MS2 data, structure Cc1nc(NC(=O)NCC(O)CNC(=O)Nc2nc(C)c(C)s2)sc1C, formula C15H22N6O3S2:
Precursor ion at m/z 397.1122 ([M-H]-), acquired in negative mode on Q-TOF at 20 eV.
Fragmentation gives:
INTENSE [>30%]:
225.0817 243.0924 141.0306 115.0504
MODERATE [5-30%]:
127.0336 269.0716
FAINT [<5%]:
84.0086 397.1109
CCS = 215.9
